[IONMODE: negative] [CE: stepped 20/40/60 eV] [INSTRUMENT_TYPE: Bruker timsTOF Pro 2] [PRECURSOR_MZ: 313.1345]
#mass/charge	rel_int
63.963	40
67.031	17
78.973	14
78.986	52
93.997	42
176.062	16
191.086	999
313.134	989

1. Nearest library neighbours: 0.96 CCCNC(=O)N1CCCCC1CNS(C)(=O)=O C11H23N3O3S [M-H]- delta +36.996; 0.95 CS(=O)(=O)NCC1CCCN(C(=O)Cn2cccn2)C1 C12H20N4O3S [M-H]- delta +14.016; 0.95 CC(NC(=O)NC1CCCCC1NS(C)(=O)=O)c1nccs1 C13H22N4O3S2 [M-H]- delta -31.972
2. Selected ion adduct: [M-H]-
3. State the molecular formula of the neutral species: C13H22N4O3S
4. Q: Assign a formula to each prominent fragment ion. 191.086 C7H15N2O2S-, 93.997 CH4NO2S-, 78.986 CH3O2S-, 63.963 O2S-
5. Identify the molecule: N-({1-[2-(1H-pyrazol-1-yl)propanoyl]piperidin-3-yl}methyl)methanesulfonamide
6. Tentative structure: CC(C(=O)N1CCCC(CNS(C)(=O)=O)C1)n1cccn1
